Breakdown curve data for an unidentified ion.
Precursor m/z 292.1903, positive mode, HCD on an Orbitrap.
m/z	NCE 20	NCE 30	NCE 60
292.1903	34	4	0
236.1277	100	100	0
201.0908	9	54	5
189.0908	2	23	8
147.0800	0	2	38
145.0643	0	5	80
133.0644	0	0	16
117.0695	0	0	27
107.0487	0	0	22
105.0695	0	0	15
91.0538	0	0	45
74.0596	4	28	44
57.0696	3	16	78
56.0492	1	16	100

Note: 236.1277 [C13H18NO3+] is the top peak at low CE, replaced by 56.0492 [C3H6N+] once the energy is high.
Which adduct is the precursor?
[M+H]+
Chemical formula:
C17H25NO3
Proposed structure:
CC(C)(C)NCC(O)COc1cccc2c1CCCC2=O
Q: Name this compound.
Levobunolol
